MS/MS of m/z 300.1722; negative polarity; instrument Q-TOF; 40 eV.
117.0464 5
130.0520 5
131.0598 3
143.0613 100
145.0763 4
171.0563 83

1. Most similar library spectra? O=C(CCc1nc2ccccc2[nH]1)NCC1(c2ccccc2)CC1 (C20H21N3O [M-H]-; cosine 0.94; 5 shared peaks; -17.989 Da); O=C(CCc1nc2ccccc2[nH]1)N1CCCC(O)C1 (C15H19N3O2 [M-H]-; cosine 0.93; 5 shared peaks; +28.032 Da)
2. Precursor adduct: [M-H]-
3. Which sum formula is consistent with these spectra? C17H23N3O2
4. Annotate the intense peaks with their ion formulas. 171.0563 C10H7N2O-; 143.0613 C9H7N2-; 117.0464 C7H5N2-
5. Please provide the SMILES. N1(C(=O)CCc2nc3ccccc3[nH]2)CCCCCC1CO
